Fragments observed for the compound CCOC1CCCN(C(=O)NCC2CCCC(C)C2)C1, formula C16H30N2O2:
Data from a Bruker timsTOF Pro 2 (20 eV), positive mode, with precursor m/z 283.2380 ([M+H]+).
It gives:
84.0808,60[C5H10N+] 112.0763,4[C6H10NO+] 112.1125,3[C7H14N+] 128.0711,14[C6H10NO2+] 130.1232,100[C7H16NO+] 156.1026,37[C8H14NO2+] 237.1963,9[C14H25N2O+] 283.2385,89[C16H31N2O2+]
Collision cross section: 171.9
